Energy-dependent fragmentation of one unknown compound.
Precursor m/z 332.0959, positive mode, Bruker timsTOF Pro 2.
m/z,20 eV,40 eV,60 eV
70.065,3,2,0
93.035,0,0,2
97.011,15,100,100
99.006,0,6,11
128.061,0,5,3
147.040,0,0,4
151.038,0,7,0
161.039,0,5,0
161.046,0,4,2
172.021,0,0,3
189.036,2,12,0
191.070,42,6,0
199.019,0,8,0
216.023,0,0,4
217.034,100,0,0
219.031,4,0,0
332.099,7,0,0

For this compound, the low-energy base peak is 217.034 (C12H9O2S+) and the high-energy base peak is 97.011 (C5H5S+).
Q: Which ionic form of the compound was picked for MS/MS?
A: [M+H]+
Q: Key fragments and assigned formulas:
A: 217.034 C12H9O2S+; 189.036 C11H9OS+; 99.006 C4H3O3+; 97.011 C5H5S+
Q: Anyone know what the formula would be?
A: C17H17NO4S
Q: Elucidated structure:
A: O=C(O)C1CCCN1C(=O)c1cccc(OCc2cccs2)c1
